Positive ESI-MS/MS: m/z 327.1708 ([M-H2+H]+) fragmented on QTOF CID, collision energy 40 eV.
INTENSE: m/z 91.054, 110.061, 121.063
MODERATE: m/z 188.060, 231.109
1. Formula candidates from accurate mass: C19H24N2O3 (+1.5 ppm), C13H26F2N2O5 (-5.5 ppm), C12H21FN8O2 (+6.2 ppm); 37 CHNOPSFCl formulas within 10 ppm
2. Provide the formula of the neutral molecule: C19H24N2O3
3. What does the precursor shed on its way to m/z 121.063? C11H14N2O2
4. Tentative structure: Cc1ccc(OCC(=O)NCC(c2ccco2)N2CCCC2)cc1
